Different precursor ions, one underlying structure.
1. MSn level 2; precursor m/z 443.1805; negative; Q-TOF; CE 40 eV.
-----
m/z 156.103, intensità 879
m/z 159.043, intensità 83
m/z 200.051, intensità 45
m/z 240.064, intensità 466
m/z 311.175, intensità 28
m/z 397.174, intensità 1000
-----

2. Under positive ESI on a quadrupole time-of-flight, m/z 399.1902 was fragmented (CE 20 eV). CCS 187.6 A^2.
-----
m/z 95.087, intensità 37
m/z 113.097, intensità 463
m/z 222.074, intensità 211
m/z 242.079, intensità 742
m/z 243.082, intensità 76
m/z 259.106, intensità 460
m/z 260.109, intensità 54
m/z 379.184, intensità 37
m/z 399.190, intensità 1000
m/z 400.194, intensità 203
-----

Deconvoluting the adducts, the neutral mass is 398.1823 from 443.1805 as [M+HCOO]-; 398.1829 from 399.1902 as [M+H]+.
1. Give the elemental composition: C20H25F3N2O3
2. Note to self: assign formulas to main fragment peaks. from the [M+H]+ precursor, 379.184 C20H25F2N2O3+; 259.106 C12H14F3N2O+; 242.079 C12H11F3NO+; 113.097 C7H13O+; 95.087 C7H11+
3. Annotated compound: 4-ethyl-N-(5-oxo-1-{[2-(trifluoromethyl)phenyl]methyl}pyrrolidin-3-yl)oxane-4-carboxamide
4. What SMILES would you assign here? CCC1(C(=O)NC2CC(=O)N(Cc3ccccc3C(F)(F)F)C2)CCOCC1
